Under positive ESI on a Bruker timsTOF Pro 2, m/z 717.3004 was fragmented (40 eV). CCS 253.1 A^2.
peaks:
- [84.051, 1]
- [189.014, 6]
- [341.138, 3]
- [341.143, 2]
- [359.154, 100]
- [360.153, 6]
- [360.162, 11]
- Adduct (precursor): [2M+H]+
- Formula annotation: C18H22N4O2S
- Fragment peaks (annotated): 359.154 C18H23N4O2S+
- Inferred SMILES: CC(C)(C)C1NC(=O)CCC1NC(=O)c1cnc(-c2ccccn2)s1
- Identify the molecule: N-[(2S,3R)-2-tert-butyl-6-oxopiperidin-3-yl]-2-(pyridin-2-yl)-1,3-thiazole-5-carboxamide
